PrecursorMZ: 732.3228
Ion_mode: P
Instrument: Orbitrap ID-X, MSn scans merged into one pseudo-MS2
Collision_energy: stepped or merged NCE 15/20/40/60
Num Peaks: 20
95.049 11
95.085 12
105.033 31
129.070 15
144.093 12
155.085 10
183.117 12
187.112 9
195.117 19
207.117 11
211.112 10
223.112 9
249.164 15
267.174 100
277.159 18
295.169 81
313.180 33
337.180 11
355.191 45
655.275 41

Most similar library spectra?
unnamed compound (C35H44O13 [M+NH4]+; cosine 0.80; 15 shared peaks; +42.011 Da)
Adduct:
[M+NH4]+
Neutral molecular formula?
C37H46O14
Fragment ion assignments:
655.275 C35H43O12+; 129.070 C10H9+; 105.033 C7H5O+
Diagnostic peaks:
105.033 = benzoyl
Chemical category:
Hexacarboxylic acids and derivatives
Resolved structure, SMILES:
CC(=O)OCC(=O)OC1C2C(OC(=O)c3ccccc3)C(C)CC2(O)C(OC(C)=O)C2(C)C3CC(C)(C)C(=O)C3CC1(OC(C)=O)C2OC(C)=O
Known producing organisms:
Euphorbia paralias, Euphorbia segetalis
